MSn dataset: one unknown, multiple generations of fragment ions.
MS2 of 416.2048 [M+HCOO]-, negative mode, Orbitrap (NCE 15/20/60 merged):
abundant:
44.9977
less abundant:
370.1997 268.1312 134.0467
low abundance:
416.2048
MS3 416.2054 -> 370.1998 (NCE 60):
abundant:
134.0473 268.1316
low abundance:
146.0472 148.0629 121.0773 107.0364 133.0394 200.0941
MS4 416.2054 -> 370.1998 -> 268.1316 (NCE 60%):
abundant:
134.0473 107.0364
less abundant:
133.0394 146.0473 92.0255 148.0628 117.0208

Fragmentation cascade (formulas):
C19H26N7O4- -(CH2O2)-> C18H24N7O2- -(C5H10O2)-> C13H14N7-
FORMULA	C18H25N7O2
SMILES	c1(N2CCCC(c3ccn[nH]3)C2)ncnc2c1ncn2CC(C)(CO)CO
